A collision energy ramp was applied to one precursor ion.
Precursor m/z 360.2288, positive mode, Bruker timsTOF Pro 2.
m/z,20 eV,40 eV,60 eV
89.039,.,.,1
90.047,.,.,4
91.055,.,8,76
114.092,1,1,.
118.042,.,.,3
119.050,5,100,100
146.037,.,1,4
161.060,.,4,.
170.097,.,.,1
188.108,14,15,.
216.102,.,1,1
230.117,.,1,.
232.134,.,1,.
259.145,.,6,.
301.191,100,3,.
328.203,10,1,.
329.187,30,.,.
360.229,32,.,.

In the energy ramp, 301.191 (C18H25N2O2+) starts as the base peak and 119.050 (C8H7O+) ends as it.
- In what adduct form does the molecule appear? [M+H]+
- what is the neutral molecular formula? C20H29N3O3
- What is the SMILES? CNC(=O)C1(COC)CCCN1C(=O)c1cccc(CN2CCCC2)c1
